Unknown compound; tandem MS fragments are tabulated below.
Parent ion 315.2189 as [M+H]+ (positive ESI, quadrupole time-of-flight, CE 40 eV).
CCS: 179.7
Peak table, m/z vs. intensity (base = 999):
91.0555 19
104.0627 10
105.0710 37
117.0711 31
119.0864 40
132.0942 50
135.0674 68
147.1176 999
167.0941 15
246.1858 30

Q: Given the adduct [M+H]+, what is the neutral mass? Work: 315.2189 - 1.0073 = 314.2116 Da.
13 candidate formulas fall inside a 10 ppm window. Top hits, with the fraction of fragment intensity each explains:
C15H27FN4O2 -0.6 ppm, 90%
C16H31N2O2P -2.2 ppm, 90%
C18H26N4O +3.1 ppm, 100%
C11H23FN10 +8.0 ppm, 100%
Although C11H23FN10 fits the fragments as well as C18H26N4O does, the formula is C18H26N4O (+3.1 ppm, RDBE 8).
Going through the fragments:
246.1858 C16H24NO+, loss of C2H3N3
147.1176 C11H15+, loss of C7H12N4O
135.0674 C6H7N4+, loss of C12H20O
132.0942 C10H12+, loss of C8H15N4O
119.0864 C9H11+, loss of C9H16N4O
117.0711 C9H9+, loss of C9H18N4O
Interpreted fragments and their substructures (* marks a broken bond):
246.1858 *C1CC(OC)CN1Cc1cccc(C(C)(C)C)c1
147.1176 *Cc1cccc(C(C)(C)C)c1
135.0674 *C1CC(c2ncn[nH]2)N(*)C1
132.0942 *c1cccc(C(C)(C)C)c1
Solution: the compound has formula C18H26N4O and SMILES COC1CC(c2ncn[nH]2)N(Cc2cccc(C(C)(C)C)c2)C1.
